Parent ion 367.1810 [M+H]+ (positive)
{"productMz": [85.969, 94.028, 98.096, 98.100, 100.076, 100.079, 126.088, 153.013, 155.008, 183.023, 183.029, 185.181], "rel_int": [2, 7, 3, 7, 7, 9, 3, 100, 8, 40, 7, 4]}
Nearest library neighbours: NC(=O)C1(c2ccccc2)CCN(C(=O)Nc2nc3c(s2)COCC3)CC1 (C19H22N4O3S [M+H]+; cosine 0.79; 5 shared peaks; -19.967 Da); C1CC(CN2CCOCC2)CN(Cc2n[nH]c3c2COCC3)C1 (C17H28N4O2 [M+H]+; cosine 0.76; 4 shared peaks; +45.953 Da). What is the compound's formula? C17H26N4O3S. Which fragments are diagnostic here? 100.076 = methylene-morpholinium. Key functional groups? tertiary amine; urea; piperidine; morpholine; thiazole. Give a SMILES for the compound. O=C(Nc1nc2c(s1)COCC2)N1CCCC(CN2CCOCC2)C1. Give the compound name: 3-[(morpholin-4-yl)methyl]-N-{4H,6H,7H-pyrano[4,3-d][1,3]thiazol-2-yl}piperidine-1-carboxamide. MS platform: Bruker timsTOF Pro 2. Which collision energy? 60 eV. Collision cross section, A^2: 186.4.
